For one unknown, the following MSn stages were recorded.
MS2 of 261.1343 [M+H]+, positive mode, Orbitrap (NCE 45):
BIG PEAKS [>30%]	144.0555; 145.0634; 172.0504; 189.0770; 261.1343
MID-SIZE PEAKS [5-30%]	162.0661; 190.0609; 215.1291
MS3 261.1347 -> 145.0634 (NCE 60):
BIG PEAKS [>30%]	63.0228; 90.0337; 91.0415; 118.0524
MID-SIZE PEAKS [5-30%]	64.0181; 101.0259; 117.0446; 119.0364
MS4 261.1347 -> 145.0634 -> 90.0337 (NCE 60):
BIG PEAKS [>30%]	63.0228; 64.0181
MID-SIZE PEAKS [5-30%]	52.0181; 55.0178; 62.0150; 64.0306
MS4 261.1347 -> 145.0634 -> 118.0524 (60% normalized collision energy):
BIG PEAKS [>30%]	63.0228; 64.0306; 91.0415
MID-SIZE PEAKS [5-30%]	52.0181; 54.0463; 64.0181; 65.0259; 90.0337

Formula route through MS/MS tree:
C13H17N4O2+ -(C5H10NO2)-> C8H7N3+ -(CHN)-> C7H6N2+
Formula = C13H16N4O2
Smiles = c1cc2c(N)ncnc2cc1C(=O)NC(CC)CO
